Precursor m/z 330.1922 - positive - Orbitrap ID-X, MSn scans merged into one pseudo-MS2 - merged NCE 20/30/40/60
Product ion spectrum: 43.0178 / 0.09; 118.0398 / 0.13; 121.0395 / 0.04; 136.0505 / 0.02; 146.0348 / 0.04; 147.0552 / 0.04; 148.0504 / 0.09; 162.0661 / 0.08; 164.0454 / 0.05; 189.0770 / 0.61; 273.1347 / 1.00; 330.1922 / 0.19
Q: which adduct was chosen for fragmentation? [M+H]+. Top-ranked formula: C17H23N5O2. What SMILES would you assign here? CN1CCN(c2ncc3c(=O)n(CC4CCCO4)ccc3n2)CC1.
